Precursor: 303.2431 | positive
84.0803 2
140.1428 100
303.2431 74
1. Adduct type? [M+H]+
2. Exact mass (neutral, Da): 302.2358
3. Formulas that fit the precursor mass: C19H30N2O (0.0 ppm), C16H31FN2O2 (-3.7 ppm)
4. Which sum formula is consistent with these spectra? C19H30N2O
5. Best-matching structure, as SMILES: Cc1cc(C)c(NC(=O)C2CCCN2CCC(C)C)c(C)c1
6. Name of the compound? 1-isopentyl-N-mesityl-2-pyrrolidinecarboxamide
7. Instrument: Orbitrap ID-X
8. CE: NCE 20
